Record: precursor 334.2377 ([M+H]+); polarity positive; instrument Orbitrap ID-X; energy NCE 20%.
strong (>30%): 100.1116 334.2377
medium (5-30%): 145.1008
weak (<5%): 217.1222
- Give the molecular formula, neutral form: C20H31NO3
- Key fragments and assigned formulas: 217.1222 C14H17O2+; 145.1008 C11H13+; 100.1116 C6H14N+
- Annotated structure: CCN(CC)CCOCCOC(=O)C1(c2ccccc2)CCCC1
- Proper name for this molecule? carbetapentane
